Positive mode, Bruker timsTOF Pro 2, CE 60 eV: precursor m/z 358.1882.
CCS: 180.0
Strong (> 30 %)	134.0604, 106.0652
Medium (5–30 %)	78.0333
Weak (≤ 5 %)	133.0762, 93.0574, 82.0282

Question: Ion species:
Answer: [M+H]+
Question: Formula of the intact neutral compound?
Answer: C18H23N5O3
Question: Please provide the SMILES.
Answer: Cn1c(N2CCC(NC(=O)CCc3ccccn3)C2)cc(=O)n(C)c1=O
